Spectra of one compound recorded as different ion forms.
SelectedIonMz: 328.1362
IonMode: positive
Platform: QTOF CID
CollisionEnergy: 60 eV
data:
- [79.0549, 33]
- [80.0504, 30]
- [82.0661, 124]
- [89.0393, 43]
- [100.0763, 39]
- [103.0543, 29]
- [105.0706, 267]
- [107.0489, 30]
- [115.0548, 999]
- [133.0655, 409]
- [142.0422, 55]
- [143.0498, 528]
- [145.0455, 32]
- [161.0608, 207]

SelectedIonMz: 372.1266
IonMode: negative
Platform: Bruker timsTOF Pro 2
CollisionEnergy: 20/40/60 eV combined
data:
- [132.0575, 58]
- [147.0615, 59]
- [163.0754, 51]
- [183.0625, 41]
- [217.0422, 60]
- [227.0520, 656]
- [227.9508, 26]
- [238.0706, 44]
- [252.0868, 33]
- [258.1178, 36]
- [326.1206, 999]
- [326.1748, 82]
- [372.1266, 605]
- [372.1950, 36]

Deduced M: 327.1289 from 328.1362 as [M+H]+, 327.1284 from 372.1266 as [M+HCOO]-.
Q: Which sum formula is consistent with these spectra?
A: C16H19F2NO4
Q: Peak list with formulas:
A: from the [M+H]+ precursor, 145.0455 C7H7F2O+; 100.0763 C5H10NO+; 82.0661 C5H8N+
Q: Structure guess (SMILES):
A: O=C(C1CC1c1ccc(OC(F)F)cc1)N1CC(O)CC(O)C1
